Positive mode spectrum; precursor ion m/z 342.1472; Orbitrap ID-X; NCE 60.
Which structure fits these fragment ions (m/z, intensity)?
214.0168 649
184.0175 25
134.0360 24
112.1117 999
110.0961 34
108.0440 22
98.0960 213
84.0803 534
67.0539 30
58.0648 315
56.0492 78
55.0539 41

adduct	[M+H]+
neutral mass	341.1409
formula	C15H23N3O4S
smiles	CCN1CCCC1CNC(=O)c1cc(S(N)(=O)=O)ccc1OC
name	Levosulpiride
